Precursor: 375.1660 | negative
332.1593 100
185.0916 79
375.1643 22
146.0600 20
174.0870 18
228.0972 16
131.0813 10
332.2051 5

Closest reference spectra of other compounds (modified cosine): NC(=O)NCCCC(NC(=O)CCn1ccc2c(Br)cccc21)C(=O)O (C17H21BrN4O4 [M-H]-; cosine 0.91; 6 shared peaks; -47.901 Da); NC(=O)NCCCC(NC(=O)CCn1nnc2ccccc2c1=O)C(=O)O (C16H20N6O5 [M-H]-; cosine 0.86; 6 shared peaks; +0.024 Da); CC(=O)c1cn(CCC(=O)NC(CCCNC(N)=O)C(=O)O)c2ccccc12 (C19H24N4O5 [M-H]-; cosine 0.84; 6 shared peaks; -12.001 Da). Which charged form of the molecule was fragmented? [M-H]-. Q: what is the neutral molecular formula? C18H24N4O5. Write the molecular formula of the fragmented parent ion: C18H23N4O5-. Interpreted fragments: 332.1593 C17H22N3O4-, 185.0916 C8H13N2O3-, 174.0870 C6H12N3O3-. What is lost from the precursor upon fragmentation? CHNO (isocyanic acid) to 332.1593. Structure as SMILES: C(=O)(O)C(CCCNC(N)=O)NC(=O)CCn1ccc2cccc(OC)c21. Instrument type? Orbitrap ID-X. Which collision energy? 20% (normalized).
